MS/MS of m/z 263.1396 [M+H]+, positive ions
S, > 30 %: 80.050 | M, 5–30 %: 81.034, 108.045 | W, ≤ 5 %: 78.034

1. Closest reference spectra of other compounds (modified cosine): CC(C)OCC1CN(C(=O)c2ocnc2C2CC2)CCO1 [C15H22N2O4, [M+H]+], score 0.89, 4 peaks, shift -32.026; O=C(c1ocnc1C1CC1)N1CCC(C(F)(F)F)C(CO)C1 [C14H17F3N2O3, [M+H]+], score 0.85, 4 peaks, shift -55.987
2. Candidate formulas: C11H19FN2O4 (-2.1 ppm), C14H18N2O3 (+2.2 ppm), C9H19ClN6O (+5.5 ppm); 13 CHNOPSFCl formulas within 10 ppm
3. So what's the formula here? C14H18N2O3
4. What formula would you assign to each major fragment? 108.045 C6H6NO+; 81.034 C5H5O+; 80.050 C5H6N+
5. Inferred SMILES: CCOc1cccc(CN2C(=O)C(C)C(C)C2=O)n1
6. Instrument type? Bruker timsTOF Pro 2
7. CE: 60 eV
8. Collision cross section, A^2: 157.9
